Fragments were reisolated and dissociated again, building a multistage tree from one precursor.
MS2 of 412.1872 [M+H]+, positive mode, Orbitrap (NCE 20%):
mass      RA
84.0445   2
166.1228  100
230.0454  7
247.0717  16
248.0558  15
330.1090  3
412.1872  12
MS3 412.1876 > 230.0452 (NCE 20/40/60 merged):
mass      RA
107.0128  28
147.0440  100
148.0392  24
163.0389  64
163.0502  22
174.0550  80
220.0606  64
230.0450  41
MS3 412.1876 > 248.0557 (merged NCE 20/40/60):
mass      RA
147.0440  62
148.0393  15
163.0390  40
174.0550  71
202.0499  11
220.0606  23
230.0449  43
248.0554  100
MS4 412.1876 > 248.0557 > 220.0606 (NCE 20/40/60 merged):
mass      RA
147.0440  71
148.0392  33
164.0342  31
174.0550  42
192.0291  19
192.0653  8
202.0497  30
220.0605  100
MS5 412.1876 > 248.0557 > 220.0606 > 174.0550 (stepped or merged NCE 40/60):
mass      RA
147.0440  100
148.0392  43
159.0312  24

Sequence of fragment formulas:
C22H26N3O5+ -(C10H18N2O)-> C12H8NO4+
Question: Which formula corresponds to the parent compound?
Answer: C22H25N3O5
Question: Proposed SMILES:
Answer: C1CCCC(N2CC(NC(=O)c3ncoc3-c3ccc4c(c3)OCCO4)CC2=O)C1
